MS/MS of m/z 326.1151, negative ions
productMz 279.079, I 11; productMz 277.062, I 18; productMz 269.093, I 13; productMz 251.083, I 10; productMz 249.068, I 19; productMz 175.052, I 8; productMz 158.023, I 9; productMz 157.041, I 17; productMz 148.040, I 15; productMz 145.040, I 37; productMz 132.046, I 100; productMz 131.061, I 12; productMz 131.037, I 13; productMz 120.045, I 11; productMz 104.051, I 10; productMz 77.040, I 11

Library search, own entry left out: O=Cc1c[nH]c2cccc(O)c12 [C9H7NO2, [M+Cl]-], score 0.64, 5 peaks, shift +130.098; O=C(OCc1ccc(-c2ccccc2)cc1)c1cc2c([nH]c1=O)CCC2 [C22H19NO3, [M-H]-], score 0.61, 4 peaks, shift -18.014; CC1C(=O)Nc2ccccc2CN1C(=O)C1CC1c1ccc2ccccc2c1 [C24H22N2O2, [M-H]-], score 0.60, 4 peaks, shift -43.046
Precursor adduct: [M-H]-
Neutral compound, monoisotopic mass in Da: 327.1219
Formula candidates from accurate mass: C17H17N3O4 (+1.4 ppm), C10H14FN9O3 (+6.2 ppm), C8H16F3N9S (+6.8 ppm), C9H19ClF5N5 (-7.8 ppm); 49 CHNOPSFCl formulas within 10 ppm
What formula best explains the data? C17H17N3O4
Determine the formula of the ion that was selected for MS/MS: C17H16N3O4-
Assigned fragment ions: 277.062 C16H9N2O3-; 269.093 C15H13N2O3-; 249.068 C15H9N2O2-; 157.041 C9H5N2O-; 148.040 C8H6NO2-; 145.040 C8H5N2O-; 132.046 C8H6NO-; 131.061 C8H7N2-
Compound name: N-[(1,3-dioxaindan-5-yl)methyl]-2-[(carbamoylmethyl)amino]benzamide
Suggested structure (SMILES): c1cccc(NCC(N)=O)c1C(=O)NCc1ccc2c(c1)OCO2
MS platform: Bruker timsTOF Pro 2
Which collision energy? 40 eV
Collision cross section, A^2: 179.9
